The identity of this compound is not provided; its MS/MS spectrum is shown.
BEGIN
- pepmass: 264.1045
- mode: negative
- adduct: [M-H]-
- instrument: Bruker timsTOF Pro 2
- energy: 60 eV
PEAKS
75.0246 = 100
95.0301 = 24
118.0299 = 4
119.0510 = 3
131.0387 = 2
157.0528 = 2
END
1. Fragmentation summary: 118.0299 C7H4NO-; 95.0301 C6H4F-
2. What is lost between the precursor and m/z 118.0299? C7H11FO2
3. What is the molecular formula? C14H16FNO3
4. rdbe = 7
5. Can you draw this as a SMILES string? O=C(NC1(C(=O)O)CCCCC1)c1ccccc1F
6. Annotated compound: 1-(2-fluorobenzamido)cyclohexane-1-carboxylic acid
